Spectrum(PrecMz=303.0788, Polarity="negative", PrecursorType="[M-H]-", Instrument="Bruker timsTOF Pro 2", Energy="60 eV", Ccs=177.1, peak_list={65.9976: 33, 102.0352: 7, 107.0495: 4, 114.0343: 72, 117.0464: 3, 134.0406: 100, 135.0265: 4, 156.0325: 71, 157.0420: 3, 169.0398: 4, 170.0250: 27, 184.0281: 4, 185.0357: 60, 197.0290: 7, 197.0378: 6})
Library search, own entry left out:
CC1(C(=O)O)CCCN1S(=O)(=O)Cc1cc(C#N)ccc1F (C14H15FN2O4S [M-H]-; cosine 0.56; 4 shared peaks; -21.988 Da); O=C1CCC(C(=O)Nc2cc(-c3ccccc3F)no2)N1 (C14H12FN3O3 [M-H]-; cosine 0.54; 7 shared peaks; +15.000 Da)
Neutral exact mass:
304.0859
Candidate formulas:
C15H13FN2O4 (+0.5 ppm), C11H17F4O3P (+3.1 ppm), C13H21ClN2S2 (+8.6 ppm), C11H9FN8O2 (+9.3 ppm), C12H23Cl2FOS (+9.9 ppm); 63 CHNOPSFCl formulas within 10 ppm
Molecular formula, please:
C15H13FN2O4
Library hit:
1-[5-(2-fluorophenyl)-1,3-oxazole-4-carbonyl]pyrrolidine-3-carboxylic acid
Assigned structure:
O=C(O)C1CCN(C(=O)c2ncoc2-c2ccccc2F)C1
